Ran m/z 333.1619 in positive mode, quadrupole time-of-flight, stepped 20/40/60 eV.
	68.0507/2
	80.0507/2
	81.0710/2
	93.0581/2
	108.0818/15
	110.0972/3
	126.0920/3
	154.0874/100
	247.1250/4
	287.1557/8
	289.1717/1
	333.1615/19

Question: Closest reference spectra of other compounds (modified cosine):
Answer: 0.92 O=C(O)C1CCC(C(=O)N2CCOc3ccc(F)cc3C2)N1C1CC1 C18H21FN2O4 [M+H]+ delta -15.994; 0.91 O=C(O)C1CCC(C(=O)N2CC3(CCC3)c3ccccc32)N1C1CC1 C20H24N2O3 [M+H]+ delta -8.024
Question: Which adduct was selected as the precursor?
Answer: [M+H]+
Question: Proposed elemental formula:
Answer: C18H21FN2O3
Question: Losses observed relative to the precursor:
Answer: CH2O2 (formic acid (or H2O + CO)) to 287.1557
Question: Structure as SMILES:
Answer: O=C(O)C1CCC(C(=O)N2CCCc3cc(F)ccc32)N1C1CC1
